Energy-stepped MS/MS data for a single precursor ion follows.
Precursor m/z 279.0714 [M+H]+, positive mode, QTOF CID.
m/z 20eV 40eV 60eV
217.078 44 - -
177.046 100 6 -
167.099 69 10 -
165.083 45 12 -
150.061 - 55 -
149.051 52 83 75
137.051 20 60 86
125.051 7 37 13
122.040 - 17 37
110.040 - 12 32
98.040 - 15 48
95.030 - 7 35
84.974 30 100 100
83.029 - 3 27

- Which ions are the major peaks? 177.046 C9H6FN2O+, 167.099 C9H12FN2+, 165.083 C9H10FN2+, 149.051 C8H6FN2+, 137.051 C7H6FN2+, 125.051 C6H6FN2+, 122.040 C7H5FN+, 110.040 C6H5FN+
- Which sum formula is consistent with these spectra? C12H11FN4OS
- Identify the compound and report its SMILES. c1(NC2CC2)cc(F)ccc1NC(=O)c1csnn1
